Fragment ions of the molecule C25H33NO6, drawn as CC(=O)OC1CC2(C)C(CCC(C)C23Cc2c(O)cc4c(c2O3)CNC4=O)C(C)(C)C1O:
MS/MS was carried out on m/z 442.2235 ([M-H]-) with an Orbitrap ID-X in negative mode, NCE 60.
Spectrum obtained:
strong (>30%): 177.0430 176.0351
medium (5-30%): 382.2002 148.0404 59.0137 209.0324 400.2110
weak (<5%): 149.0482
